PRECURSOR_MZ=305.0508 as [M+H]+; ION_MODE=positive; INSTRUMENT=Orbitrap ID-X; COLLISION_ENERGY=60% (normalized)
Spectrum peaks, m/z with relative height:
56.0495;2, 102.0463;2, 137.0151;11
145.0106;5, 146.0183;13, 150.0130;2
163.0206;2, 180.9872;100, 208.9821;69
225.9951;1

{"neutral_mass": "304.0437", "formula": "C15H13ClN2OS", "rdbe": "10", "smiles": "c1(Cl)c(C(=O)n2nc(C)cc2C)sc2cc(C)ccc12"}
